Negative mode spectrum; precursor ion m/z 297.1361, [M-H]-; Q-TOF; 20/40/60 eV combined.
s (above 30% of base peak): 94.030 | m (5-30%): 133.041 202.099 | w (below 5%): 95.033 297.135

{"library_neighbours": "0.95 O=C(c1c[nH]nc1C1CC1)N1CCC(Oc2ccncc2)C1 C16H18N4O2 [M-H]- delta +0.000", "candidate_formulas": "C16H18N4O2 (+1.3 ppm), C13H19FN4O3 (-2.5 ppm), C16H26OS2 (+2.9 ppm), C13H22N4O2S (-10.0 ppm); 28 CHNOPSFCl formulas within 10 ppm", "formula": "C16H18N4O2", "groups": "urea, pyridine, pyrrolidine", "smiles": "Cc1ccncc1NC(=O)N1CCC(Oc2cccnc2)C1"}
